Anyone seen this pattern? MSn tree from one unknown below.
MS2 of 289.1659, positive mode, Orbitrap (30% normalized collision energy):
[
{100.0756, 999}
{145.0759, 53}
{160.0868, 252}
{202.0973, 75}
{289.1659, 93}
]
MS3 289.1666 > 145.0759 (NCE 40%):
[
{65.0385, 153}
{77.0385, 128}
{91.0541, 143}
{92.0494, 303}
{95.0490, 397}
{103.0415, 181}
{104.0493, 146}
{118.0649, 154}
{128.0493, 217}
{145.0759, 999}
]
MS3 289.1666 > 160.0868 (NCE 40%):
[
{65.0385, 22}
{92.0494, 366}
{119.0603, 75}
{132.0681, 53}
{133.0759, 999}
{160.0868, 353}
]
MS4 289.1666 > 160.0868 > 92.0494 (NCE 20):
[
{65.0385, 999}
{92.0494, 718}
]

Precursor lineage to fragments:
C15H21N4O2+ -(C6H12N2O2)-> C9H9N2+
C15H21N4O2+ -(C6H11NO2)-> C9H10N3+ -(C3H4N2)-> C6H6N+
Question: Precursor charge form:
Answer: [M+H]+
Question: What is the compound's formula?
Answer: C15H20N4O2
Question: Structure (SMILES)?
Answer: c1cccc2c1nc(CNC(=O)CN1CCOCC1)n2C
